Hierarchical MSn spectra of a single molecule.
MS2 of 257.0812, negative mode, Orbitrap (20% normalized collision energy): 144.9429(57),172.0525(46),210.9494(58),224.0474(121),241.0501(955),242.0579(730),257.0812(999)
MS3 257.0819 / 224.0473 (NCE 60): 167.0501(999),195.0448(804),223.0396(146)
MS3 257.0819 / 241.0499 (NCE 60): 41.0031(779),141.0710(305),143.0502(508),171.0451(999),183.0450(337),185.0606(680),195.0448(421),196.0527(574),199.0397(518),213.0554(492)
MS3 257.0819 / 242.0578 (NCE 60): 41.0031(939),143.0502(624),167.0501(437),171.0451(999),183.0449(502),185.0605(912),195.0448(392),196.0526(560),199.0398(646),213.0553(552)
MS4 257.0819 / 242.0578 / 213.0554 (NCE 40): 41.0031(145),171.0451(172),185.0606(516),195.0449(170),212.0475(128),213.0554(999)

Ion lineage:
C15H13O4-, minus CH5O gives C14H8O3-
C15H13O4-, minus CH4 gives C14H9O4-
C15H13O4-, minus CH3 gives C14H10O4-, minus CHO gives C13H9O3-
1. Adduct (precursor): [M-H]-
2. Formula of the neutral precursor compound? C15H14O4
3. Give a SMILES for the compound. COc1ccc(C=Cc2cc(O)cc(O)c2)cc1O
4. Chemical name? Rhapontigenin
5. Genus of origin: Rheum
